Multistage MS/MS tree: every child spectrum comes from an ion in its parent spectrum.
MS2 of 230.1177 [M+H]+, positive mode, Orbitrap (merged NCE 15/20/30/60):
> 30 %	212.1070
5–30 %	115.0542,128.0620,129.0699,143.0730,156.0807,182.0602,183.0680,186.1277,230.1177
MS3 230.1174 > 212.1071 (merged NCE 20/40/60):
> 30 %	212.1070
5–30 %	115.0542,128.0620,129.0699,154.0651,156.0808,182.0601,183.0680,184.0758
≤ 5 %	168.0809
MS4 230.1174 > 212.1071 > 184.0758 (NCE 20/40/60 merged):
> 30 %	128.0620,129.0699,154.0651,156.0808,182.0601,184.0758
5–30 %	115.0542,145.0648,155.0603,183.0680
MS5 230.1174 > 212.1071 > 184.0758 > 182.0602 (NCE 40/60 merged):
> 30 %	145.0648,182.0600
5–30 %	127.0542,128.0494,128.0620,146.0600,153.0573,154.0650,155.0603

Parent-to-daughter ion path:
C14H16NO2+ -(H2O)-> C14H14NO+ -(C2H4)-> C12H10NO+ -(H2)-> C12H8NO+
Composition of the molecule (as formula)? C14H15NO2. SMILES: c1cccc(-c2cn(CC)c(C)c2C(=O)O)c1. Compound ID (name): 1-Ethyl-2-methyl-4-phenyl-1H-pyrrole-3-carboxylic acid.
